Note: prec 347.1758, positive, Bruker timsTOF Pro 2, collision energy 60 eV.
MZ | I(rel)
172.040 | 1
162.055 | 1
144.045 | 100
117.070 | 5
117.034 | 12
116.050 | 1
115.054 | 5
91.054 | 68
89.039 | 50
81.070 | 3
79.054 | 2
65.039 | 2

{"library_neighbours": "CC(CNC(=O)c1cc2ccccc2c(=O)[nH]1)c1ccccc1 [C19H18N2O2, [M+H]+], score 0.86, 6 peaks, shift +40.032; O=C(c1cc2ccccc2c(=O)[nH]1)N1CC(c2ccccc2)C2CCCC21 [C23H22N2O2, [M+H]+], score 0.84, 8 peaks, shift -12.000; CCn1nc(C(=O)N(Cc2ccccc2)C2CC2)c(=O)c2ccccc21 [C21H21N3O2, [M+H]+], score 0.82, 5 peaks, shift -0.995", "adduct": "[M+H]+", "neutral_mass": "346.1681", "formula": "C22H22N2O2", "smiles": "O=C(NC1CCCC(c2ccccc2)C1)c1cc2ccccc2c(=O)[nH]1"}
